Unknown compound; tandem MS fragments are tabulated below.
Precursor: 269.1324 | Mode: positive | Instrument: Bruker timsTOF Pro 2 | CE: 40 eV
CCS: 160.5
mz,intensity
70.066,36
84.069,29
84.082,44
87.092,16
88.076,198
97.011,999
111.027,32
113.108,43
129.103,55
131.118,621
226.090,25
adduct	[M+H]+
formula	C13H20N2O2S
smiles	O=C(CCc1cccs1)N1CCN(CCO)CC1
